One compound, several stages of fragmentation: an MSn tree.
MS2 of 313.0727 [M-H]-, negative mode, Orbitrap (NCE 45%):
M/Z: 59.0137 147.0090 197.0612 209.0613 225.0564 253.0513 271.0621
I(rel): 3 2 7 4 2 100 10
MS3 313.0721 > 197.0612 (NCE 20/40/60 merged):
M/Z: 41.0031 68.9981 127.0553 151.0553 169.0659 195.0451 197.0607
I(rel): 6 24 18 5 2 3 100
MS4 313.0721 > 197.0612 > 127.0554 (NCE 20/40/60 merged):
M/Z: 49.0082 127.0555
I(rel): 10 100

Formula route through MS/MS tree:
C17H13O6- -(C4H4O4)-> C13H9O2- -(C3H2O2)-> C10H7-
Formula	C17H14O6
Smiles	C1(=O)c2c(O)cc(O)cc2OC(c2ccccc2)C1OC(C)=O
